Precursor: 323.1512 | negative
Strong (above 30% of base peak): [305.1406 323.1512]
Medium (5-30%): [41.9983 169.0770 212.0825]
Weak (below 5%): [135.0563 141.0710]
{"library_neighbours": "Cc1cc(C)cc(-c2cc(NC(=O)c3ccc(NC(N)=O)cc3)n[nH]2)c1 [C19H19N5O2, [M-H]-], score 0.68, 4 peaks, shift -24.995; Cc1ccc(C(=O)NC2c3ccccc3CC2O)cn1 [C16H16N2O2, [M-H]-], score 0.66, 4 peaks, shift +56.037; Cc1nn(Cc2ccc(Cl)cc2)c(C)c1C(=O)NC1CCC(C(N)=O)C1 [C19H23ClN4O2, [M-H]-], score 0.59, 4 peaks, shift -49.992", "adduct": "[M-H]-", "formula": "C18H20N4O2", "neutral_losses": "H2O (water) to 305.1406", "groups": "amide; benzene ring", "smiles": "Cc1ccc(-c2ccc(C(=O)NC3CCC(C(N)=O)C3)cc2)nn1", "instrument": "Orbitrap ID-X, MSn scans merged into one pseudo-MS2", "collision_energy": "merged NCE 20/30/40/60"}
